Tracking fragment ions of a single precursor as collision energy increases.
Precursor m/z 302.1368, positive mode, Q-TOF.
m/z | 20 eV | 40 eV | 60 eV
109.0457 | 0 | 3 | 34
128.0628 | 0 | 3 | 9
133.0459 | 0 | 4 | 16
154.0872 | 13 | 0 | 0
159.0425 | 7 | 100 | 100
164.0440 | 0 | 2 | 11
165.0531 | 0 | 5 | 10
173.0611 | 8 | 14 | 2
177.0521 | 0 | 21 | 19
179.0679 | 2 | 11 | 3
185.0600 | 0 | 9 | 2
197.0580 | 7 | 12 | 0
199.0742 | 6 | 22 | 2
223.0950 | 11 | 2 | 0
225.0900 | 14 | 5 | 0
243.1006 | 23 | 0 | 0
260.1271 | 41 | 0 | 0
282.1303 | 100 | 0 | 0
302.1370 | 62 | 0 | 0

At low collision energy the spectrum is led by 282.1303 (C15H18F2NO2+); at high energy, 159.0425 (C8H6F3+) takes over.
ADDUCT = [M+H]+
FORMULA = C15H18F3NO2
SMILES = CC(=O)NCC1(c2cccc(C(F)(F)F)c2)CCOCC1
